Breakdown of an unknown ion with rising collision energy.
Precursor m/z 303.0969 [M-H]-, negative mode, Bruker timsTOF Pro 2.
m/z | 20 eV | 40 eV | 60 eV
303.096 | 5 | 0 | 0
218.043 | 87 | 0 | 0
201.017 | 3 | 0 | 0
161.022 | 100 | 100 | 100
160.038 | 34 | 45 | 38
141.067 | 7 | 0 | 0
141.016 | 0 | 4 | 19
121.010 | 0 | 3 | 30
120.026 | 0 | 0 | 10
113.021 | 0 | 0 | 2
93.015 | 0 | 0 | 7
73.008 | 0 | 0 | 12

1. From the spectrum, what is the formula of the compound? C13H15F3N2O3
2. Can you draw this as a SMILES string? CCCNC(=O)NC(=O)COc1cccc(C(F)(F)F)c1
